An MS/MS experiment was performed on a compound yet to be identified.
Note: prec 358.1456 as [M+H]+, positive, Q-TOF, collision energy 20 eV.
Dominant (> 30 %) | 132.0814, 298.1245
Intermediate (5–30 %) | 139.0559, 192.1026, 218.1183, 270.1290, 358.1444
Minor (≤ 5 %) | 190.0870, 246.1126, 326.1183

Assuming [M+H]+, what neutral mass results? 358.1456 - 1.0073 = 357.1383 Da.
Taking C20H20FNO4 from the 70 candidates at 10 ppm (+1.9 ppm error, RDBE 11).
Going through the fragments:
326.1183 C19H17FNO3+, loss of methanol (CH4O)
298.1245 C18H17FNO2+, loss of C2H4O2
270.1290 C17H17FNO+, loss of C3H4O3
139.0559 C8H8FO+, loss of C12H13NO3
Fragmentation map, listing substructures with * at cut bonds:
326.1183 *C(=O)C1c2ccccc2CCN1C(=O)C(C)Oc1cccc(F)c1
298.1245 *C1c2ccccc2CCN1C(=O)C(C)Oc1cccc(F)c1
139.0559 *C(C)Oc1cccc(F)c1
Best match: COC(=O)C1c2ccccc2CCN1C(=O)C(C)Oc1cccc(F)c1 [C20H20FNO4]
